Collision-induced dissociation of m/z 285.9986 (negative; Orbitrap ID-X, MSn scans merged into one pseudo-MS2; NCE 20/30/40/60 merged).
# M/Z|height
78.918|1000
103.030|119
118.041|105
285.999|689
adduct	[M-H]-
neutral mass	287.0058
formula	C13H10BrN3
fragments	118.041 C6H4N3-; 103.030 C6H3N2-; 78.918 Br-
diagnostic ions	78.918 = bromide
rdbe	10
smiles	N#Cc1ccc(NCc2cccc(Br)c2)cn1
